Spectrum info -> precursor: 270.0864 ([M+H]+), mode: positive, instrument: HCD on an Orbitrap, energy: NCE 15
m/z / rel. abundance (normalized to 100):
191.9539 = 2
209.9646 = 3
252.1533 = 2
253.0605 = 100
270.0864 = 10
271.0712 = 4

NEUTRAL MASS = 269.0800
PRECURSOR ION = C14H12N3O3+
FRAGMENTS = 253.0605 C14H9N2O3+
NEUTRAL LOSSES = H3N (ammonia) to 253.0605
FORMULA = C14H11N3O3
RDBE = 11
GROUPS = lactam, aniline nitrogen, nitro, benzene ring
SMILES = O=C1NC(c2ccc([N+](=O)[O-])cc2)Nc2ccccc21
